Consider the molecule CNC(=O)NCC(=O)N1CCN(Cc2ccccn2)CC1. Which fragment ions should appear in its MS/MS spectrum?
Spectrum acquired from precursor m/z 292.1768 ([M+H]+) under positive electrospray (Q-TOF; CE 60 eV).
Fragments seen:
m/z (Th), Intensity
70.0659, 20
80.0503, 26
83.0612, 12
84.0690, 22
85.0767, 9
92.0502, 100
94.0651, 17
99.0923, 58
106.0656, 16
135.0923, 35
153.0665, 9
178.1350, 12
Ion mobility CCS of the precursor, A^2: 164.6
